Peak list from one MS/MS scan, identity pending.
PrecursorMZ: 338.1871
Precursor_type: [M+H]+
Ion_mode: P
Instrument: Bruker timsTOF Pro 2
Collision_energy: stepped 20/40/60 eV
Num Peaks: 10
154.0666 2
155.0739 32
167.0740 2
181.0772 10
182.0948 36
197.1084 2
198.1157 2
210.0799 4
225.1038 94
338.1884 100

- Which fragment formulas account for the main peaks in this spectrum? 225.1038 C14H13N2O+, 181.0772 C12H9N2+, 155.0739 C11H9N+
- m/z 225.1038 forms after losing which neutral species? C6H11NO
- Best-fit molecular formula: C20H23N3O2
- RDBE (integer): 11
- Substructure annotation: amide; lactam; benzene ring; pyridine
- Structure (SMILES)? CC(NC(=O)C1CCCN(C)C1=O)c1ccc(-c2ccncc2)cc1
- What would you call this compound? 1-methyl-2-oxo-N-{1-[4-(pyridin-4-yl)phenyl]ethyl}piperidine-3-carboxamide
